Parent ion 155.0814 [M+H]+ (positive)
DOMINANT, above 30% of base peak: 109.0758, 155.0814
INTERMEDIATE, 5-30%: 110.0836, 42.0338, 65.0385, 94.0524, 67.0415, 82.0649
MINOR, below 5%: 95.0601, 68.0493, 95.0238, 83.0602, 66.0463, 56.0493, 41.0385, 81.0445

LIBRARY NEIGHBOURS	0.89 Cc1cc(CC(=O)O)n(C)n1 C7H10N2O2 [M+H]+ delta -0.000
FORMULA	C7H10N2O2
FRAGMENTS	110.0836 C6H10N2+, 109.0758 C6H9N2+, 95.0601 C5H7N2+, 95.0238 C4H3N2O+, 94.0524 C5H6N2+
SMILES	CC(C(=O)O)c1ccnn1C
INSTRUMENT	Orbitrap ID-X, MSn scans merged into one pseudo-MS2
COLLISION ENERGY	merged NCE 20/30/40/60
